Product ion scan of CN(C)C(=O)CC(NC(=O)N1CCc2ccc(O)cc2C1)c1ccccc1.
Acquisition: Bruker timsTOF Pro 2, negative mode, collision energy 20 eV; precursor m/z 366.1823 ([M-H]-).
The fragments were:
MAJOR (above 30% of base peak) | 366.182 191.083
MODERATE (5-30%) | 279.115 148.077
MINOR (below 5%) | 321.124
CCS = 190.9
